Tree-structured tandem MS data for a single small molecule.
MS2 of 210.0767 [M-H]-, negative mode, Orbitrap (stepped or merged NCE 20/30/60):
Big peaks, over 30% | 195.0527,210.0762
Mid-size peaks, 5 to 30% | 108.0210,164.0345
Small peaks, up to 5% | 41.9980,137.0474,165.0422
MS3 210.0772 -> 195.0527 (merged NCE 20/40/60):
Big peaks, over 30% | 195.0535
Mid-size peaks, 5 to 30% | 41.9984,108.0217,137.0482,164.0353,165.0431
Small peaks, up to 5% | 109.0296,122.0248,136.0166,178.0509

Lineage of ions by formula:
C10H12NO4- -(CH3)-> C9H9NO4-
Neutral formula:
C10H13NO4
Chemotaxonomic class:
Benzenoids / Phenols
Which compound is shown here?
Bryonamide B
Canonical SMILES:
COc1cc(C(=O)NCCO)ccc1O
